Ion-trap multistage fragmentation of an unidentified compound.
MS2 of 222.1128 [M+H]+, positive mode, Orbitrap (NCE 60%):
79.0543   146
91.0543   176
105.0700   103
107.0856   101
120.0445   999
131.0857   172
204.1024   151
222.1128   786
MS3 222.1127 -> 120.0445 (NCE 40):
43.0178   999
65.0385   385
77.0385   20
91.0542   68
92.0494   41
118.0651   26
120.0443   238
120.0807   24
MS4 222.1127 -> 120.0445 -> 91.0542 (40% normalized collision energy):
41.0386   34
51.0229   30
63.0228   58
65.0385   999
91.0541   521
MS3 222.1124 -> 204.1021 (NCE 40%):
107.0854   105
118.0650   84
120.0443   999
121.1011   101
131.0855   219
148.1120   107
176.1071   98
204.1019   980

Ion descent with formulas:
C12H16NO3+ -(C5H10O2)-> C7H6NO+
C12H16NO3+ -(H2O)-> C12H14NO2+
FORMULA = C12H15NO3
SMILES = C1CC(C)(C)Cc2cc(C(=O)O)c(=O)[nH]c21
